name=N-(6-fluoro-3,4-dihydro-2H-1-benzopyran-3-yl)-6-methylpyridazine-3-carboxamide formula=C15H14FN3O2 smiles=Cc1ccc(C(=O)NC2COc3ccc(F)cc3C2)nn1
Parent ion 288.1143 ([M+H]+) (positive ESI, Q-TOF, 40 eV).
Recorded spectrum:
{"mz_array": [77.040, 93.045, 95.062, 97.045, 102.047, 103.055, 109.046, 120.057, 121.040, 123.061, 125.040, 133.046, 136.087, 138.067, 139.055, 149.041, 151.056, 162.067, 164.083],
 "intensity_array": [16, 9, 21, 4, 3, 100, 4, 15, 19, 92, 16, 8, 2, 16, 2, 2, 33, 8, 7],
 "ion": ["", "", "", "C6H6F+", "", "", "C7H6F+", "", "", "C8H8F+", "C7H6FO+", "C9H6F+", "C7H10N3+", "", "C8H8FO+", "C9H6FO+", "C9H8FO+", "", ""]}
CCS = 173.3
